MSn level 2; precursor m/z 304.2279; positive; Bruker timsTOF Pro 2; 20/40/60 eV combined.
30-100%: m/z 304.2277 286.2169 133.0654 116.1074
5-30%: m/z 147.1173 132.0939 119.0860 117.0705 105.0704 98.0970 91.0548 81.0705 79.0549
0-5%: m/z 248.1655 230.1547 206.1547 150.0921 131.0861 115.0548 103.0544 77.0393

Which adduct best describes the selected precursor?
[M+H]+
What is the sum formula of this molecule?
C19H29NO2
Name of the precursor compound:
3-(4-tert-butylphenyl)-N-[2-(hydroxymethyl)cyclopentyl]propanamide
Best-matching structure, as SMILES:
CC(C)(C)c1ccc(CCC(=O)NC2CCCC2CO)cc1
